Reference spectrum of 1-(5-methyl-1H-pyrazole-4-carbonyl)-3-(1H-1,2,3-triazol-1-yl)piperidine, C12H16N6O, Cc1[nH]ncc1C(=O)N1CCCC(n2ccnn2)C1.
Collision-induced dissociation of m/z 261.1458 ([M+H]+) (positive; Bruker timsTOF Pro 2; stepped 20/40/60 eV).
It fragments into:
mass	109.040	84.081	153.114	192.113	261.146	82.029
norm. int.	1.00	0.45	0.32	0.18	0.04	0.04
ion	C5H5N2O+	C5H10N+	C7H13N4+	C10H14N3O+	C12H17N6O+	C4H4NO+
CCS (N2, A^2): 156.6
